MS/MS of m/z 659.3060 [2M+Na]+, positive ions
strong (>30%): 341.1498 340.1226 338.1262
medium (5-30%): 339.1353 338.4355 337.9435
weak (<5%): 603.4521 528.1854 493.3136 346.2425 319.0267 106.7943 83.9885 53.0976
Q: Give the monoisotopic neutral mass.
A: 318.1580
Q: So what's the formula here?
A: C17H22N2O4
Q: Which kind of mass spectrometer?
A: Bruker timsTOF Pro 2
Q: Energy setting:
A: 20 eV
Q: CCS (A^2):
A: 237.6
